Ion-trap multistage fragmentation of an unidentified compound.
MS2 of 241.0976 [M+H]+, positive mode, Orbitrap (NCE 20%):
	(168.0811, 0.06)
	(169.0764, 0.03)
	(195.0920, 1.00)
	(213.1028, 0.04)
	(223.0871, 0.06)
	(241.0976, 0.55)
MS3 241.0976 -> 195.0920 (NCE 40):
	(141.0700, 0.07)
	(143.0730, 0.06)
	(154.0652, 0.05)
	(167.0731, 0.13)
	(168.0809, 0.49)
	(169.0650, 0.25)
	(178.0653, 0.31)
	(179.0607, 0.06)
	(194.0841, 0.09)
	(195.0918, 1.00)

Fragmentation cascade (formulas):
C14H13N2O2+ -(CH2O2)-> C13H11N2+
Write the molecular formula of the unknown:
C14H12N2O2
Best-matching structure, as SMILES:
c1cc(C=Cc2cccc(C(=O)O)n2)ccc1N
